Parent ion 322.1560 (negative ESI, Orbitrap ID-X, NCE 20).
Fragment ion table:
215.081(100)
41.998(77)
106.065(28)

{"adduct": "[M-H]-", "candidate_formulas": "C19H21N3O2 (-0.3 ppm), C9H19F2N9O2 (+0.9 ppm), C14H21F4N3O (+3.7 ppm), C16H22FN3O3 (-3.8 ppm), C12H18FN9O (+4.5 ppm); 14 CHNOPSFCl formulas within 5 ppm", "formula": "C19H21N3O2", "groups": "alcohol, urea, benzene ring, indole", "smiles": "Cc1ccccc1NC(=O)NCC(O)c1ccc2c(ccn2C)c1"}
